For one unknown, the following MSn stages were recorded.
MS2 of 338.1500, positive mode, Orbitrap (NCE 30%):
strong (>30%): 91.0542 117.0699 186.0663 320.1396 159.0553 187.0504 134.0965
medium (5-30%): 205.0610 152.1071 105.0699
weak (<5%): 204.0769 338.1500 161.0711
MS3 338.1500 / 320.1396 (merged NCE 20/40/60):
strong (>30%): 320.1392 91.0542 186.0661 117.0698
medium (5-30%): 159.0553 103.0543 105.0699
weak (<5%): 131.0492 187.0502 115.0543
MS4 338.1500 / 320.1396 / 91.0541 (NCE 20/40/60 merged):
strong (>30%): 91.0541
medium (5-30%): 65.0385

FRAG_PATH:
C19H20N3O3+, minus H2O gives C19H18N3O2+, minus C12H11N3O2 gives C7H7+
Adduct: [M+H]+
Formula: C19H19N3O3
Smiles: O=C(Cc1n[nH]c(=O)c2ccccc12)NC(CO)Cc1ccccc1
